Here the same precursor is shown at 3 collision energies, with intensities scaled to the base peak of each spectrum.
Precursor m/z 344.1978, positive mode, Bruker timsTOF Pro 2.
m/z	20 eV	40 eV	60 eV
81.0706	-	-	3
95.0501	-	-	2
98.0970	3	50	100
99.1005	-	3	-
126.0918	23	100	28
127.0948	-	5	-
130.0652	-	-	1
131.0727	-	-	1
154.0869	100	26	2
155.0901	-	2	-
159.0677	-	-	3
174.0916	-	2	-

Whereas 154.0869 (C8H12NO2+) is the most intense fragment under gentle conditions, 98.0970 (C6H12N+) prevails under harsh ones.
- Which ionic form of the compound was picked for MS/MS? [M+H]+
- Assign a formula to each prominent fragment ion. 154.0869 C8H12NO2+, 126.0918 C7H12NO+, 98.0970 C6H12N+
- What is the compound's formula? C19H25N3O3
- Molecular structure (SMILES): COc1ccc2[nH]cc(CCNC(=O)CN3CCCCCC3=O)c2c1
